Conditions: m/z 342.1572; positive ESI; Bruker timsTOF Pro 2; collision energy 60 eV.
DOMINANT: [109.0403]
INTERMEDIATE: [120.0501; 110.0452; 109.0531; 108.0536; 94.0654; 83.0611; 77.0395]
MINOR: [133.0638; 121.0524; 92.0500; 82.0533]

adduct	[M+H]+
neutral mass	341.1488
candidate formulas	C17H19N5O3 (+3.3 ppm), C14H29ClNO4P (-6.9 ppm), C14H21ClFN7 (-9.3 ppm), C11H24ClN5O5 (+9.8 ppm); 43 CHNOPSFCl formulas within 10 ppm
formula	C17H19N5O3
fragments	94.0654 C6H8N+, 92.0500 C6H6N+, 83.0611 C4H7N2+, 82.0533 C4H6N2+, 77.0395 C6H5+
name	2-[5-(1-ethyl-3-methyl-1H-pyrazol-5-yl)-1,2,4-oxadiazol-3-yl]-N-(2-methoxyphenyl)acetamide
smiles	c1c(C)nn(CC)c1-c1nc(CC(=O)Nc2ccccc2OC)no1
